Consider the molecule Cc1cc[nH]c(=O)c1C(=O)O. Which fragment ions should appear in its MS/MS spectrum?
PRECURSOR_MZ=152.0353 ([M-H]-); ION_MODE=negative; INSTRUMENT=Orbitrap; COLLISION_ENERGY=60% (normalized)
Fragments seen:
up to 5%: 41.998 [CNO-]; 64.019 [C4H2N-]; 68.014; 90.034 [C6H4N-]; 106.029 [C6H4NO-]; 107.037 [C6H5NO-]
5 to 30%: 40.019; 41.003; 66.034 [C4H4N-]; 67.018; 80.050 [C5H6N-]; 93.021 [C5H3NO-]
over 30%: 108.045 [C6H6NO-]
